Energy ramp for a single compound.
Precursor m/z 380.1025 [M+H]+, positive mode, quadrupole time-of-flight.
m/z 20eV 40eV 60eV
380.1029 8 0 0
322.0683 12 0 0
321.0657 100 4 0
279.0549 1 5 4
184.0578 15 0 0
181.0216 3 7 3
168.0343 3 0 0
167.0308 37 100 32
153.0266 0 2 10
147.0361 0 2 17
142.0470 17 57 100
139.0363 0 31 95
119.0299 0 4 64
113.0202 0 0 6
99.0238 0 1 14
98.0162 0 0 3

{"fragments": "321.0657 C16H9F4N2O+, 167.0308 C9H5F2O+", "formula": "C18H13F4N3O2", "smiles": "CC(=O)NC(Cc1nc(-c2ccc(F)c(F)c2)no1)c1c(F)cccc1F"}
